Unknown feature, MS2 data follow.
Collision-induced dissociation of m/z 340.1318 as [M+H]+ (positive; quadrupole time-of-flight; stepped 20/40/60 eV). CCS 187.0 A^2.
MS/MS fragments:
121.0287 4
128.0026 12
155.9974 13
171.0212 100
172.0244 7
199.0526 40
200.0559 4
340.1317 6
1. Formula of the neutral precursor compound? C17H22ClNO4
2. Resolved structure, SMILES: CCOc1c(Cl)cc(CNC(=O)C2CC23CCOC3)cc1OC
3. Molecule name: N-[(3-chloro-4-ethoxy-5-methoxyphenyl)methyl]-5-oxaspiro[2.4]heptane-1-carboxamide
